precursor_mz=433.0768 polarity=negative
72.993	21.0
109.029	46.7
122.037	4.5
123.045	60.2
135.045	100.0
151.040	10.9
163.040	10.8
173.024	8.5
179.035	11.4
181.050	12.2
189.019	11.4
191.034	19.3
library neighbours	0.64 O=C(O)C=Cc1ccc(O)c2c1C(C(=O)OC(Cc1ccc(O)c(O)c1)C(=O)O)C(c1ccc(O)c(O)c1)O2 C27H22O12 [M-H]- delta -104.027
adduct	[M-H]-
neutral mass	434.0849
formula	C20H18O11
fragments	191.034 C10H7O4-, 135.045 C8H7O2-, 123.045 C7H7O2-, 109.029 C6H5O2-, 72.993 C2HO3-
class	Cinnamic acids and derivatives / Hydroxycinnamic acids and derivatives
smiles	O=C(C=Cc1ccc(O)c(O)c1)OC(C(=O)O)C(O)(Cc1ccc(O)c(O)c1)C(=O)O
name	Fukinolic acid
reported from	Actaea racemosa, Petasites japonicus, Actaea simplex and others
instrument	Orbitrap ID-X
collision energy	NCE 60%
